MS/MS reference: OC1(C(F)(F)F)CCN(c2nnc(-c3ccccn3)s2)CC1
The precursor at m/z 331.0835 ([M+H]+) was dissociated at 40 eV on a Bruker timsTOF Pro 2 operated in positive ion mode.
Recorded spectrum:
(331.085, 100) <C13H14F3N4OS+>
(313.073, 9) <C13H12F3N4S+>
(227.047, 6)
(212.036, 16)
(200.036, 4)
(191.040, 34)
(162.013, 9)
(150.054, 3) <C6H7F3N+>
(136.022, 6)
(132.062, 4) <C6H8F2N+>
(105.046, 9)
(78.034, 5) <C5H4N+>
CCS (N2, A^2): 167.6
